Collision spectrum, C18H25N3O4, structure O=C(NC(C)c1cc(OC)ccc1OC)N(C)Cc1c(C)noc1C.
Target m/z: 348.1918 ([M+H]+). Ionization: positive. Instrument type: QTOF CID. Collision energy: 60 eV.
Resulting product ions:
> 68.0497(6) (C4H6N+)
> 77.0387(32) (C6H5+)
> 79.0543(35) (C6H7+)
> 91.0544(12) (C7H7+)
> 103.0546(34) (C8H7+)
> 105.0701(38) (C8H9+)
> 107.0493(12) (C7H7O+)
> 110.0604(3) (C6H8NO+)
> 118.0416(2) (C6H4N3+)
> 119.0487(4) (C8H7O+)
> 120.0572(14) (C6H6N3+)
> 133.0649(3) (C9H9O+)
> 134.0714(2) (C7H8N3+)
> 135.0445(100) (C8H7O2+)
> 150.0680(91) (C7H8N3O+)
> 165.0914(6) (C10H13O2+)
CCS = 178.7
